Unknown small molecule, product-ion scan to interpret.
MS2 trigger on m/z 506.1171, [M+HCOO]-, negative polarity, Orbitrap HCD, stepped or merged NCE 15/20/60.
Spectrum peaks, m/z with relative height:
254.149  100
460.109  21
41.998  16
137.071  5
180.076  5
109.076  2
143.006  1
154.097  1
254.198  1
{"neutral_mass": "461.1187", "precursor_ion": "C20H26ClFN3O7S-", "fragments": "41.998 CNO-", "diagnostic_ions": "41.998 = cyanate", "formula": "C19H25ClFN3O5S", "rdbe": "8", "class": "Benzenoids > Benzene and substituted derivatives > Halobenzenes", "groups": "sulfone, carbamate, benzene ring, aryl fluoride, aryl chloride", "smiles": "CCC(C)C(NC(=O)OC(C)(C)C)c1nnc(S(=O)(=O)Cc2c(F)cccc2Cl)o1"}
